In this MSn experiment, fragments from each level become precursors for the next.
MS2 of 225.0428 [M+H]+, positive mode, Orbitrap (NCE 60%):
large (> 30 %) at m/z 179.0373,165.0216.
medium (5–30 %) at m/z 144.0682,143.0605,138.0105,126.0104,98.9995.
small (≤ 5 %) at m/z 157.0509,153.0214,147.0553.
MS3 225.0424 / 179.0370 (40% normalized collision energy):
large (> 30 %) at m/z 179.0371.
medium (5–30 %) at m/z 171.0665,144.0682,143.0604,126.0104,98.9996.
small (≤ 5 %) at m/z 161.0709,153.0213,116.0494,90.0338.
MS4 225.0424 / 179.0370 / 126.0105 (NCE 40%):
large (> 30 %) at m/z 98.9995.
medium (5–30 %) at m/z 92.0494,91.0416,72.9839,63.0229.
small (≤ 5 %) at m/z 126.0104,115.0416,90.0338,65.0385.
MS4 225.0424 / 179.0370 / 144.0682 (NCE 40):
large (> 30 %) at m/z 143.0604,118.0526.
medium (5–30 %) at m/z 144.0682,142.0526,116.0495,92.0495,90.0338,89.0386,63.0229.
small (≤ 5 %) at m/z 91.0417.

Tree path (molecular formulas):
C10H10ClN2O2+, minus CH2O2 gives C9H8ClN2+, minus C3H3N gives C6H5ClN+
C10H10ClN2O2+, minus CH2O2 gives C9H8ClN2+, minus Cl gives C9H8N2+
{"formula": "C10H9ClN2O2", "smiles": "O=C(O)CCc1nc2c(Cl)cccc2[nH]1"}
